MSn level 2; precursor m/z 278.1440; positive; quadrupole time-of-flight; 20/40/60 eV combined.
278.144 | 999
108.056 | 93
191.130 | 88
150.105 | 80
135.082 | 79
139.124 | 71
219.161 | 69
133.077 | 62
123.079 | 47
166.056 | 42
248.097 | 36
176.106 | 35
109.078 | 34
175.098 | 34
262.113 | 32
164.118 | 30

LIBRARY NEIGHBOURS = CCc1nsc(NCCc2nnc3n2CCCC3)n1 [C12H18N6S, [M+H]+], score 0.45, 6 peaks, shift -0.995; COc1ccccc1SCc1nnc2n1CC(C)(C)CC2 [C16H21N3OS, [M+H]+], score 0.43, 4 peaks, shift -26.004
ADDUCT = [M+H]+
FORMULA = C13H19N5S
RDBE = 7
SMILES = CCc1nnc(Sc2cc(C)nc(C(C)(C)C)n2)[nH]1
